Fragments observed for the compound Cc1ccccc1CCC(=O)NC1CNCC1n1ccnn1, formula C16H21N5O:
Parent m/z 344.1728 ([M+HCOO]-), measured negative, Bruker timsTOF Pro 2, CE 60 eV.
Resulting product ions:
strong (>30%): 81.0459 [C4H5N2-] 124.0883 [C6H10N3-] 122.0729 [C6H8N3-] 143.0500 [C10H7O-]
weak (<5%): 115.0546 [C9H7-] 145.0643 [C10H9O-]
